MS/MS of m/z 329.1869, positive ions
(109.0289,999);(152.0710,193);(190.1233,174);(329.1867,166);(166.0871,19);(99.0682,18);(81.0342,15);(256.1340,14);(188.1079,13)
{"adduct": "[M+H]+", "formula": "C19H24N2O3", "precursor_ion": "C19H25N2O3+", "fragments": "190.1233 C12H16NO+, 152.0710 C8H10NO2+, 109.0289 C6H5O2+", "rdbe": "9", "smiles": "Cc1ccoc1C(=O)N(C)CC1OCCN(C)C1c1ccccc1", "name": "N,3-dimethyl-N-{[(2S,3S)-4-methyl-3-phenylmorpholin-2-yl]methyl}furan-2-carboxamide", "instrument": "Bruker timsTOF Pro 2", "collision_energy": "20/40/60 eV combined", "ccs": "179.2"}
